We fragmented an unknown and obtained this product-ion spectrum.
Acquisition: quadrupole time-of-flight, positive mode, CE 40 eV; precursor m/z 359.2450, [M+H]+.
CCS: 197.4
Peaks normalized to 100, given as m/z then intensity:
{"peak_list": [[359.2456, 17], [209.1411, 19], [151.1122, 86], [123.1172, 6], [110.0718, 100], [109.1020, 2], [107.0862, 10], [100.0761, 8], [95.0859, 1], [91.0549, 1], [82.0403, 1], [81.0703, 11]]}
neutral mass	358.2369
precursor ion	C20H31N4O2+
formula	C20H30N4O2
rdbe	8
smiles	COC1CC(c2nnc3n2CCC3)N(C(=O)C=C2CCC(C)(C)CC2)C1
